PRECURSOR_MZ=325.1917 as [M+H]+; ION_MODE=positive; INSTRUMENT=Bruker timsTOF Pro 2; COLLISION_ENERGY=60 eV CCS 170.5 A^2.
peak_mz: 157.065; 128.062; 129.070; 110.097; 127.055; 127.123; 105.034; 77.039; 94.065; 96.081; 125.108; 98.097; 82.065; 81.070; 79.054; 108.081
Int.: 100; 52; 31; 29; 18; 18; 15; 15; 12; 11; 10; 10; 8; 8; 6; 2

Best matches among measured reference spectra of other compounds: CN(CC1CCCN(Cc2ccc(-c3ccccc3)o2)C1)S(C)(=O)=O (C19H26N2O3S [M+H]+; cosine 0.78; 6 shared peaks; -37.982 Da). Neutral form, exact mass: 324.1838. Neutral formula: C20H24N2O2. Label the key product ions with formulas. 157.065 C11H9O+, 129.070 C10H9+, 128.062 C10H8+, 127.055 C10H7+, 110.097 C7H12N+. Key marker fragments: 77.039 = phenyl. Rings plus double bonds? 10. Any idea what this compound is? 1-{octahydro-1H-pyrrolo[3,4-c]pyridin-5-yl}-3-(5-phenylfuran-2-yl)propan-1-one. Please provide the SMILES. O=C(CCc1ccc(-c2ccccc2)o1)N1CCC2CNCC2C1.
